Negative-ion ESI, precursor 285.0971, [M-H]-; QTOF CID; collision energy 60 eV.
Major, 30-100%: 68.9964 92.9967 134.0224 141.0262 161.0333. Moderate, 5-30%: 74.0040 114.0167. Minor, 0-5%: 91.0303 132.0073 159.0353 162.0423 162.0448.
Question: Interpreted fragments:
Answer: 161.0333 C6H4F3N2-, 141.0262 C6H3F2N2-, 91.0303 C5H3N2-, 74.0040 C5N-, 68.9964 CF3-
Question: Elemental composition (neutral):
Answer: C12H13F3N4O
Question: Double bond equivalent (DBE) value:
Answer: 7
Question: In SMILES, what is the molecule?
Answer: CC(C)(C#N)CNC(=O)Nc1cc(C(F)(F)F)ccn1
